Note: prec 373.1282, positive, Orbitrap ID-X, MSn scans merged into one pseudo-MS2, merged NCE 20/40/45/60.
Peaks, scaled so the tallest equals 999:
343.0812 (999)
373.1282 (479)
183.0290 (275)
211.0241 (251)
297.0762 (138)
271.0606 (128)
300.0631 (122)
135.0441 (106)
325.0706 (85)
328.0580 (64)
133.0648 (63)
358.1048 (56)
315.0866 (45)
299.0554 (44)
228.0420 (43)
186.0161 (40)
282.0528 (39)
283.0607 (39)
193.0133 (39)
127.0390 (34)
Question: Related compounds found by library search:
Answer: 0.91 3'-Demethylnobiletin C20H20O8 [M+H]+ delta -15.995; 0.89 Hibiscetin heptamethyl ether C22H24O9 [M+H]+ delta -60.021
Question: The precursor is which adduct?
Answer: [M+H]+
Question: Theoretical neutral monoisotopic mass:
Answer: 372.1209
Question: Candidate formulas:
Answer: C20H20O7 (+0.1 ppm), C13H26ClN2O6P (-2.1 ppm), C21H24O2S2 (-2.3 ppm), C14H21N4O6P (+2.8 ppm), C17H12N10O (+3.7 ppm); 61 CHNOPSFCl formulas within 5 ppm
Question: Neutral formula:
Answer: C20H20O7
Question: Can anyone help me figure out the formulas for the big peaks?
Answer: 358.1048 C19H18O7+, 343.0812 C18H15O7+, 325.0706 C18H13O6+, 315.0866 C17H15O6+, 297.0762 C17H13O5+
Question: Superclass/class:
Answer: Flavonoids / O-methylated flavonoids
Question: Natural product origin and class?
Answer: Shikimates and Phenylpropanoids; Flavonoids
Question: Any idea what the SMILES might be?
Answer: COc1ccc(-c2cc(=O)c3c(OC)c(OC)c(OC)c(OC)c3o2)cc1
Question: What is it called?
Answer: Tangeretin
Question: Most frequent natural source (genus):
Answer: Citrus
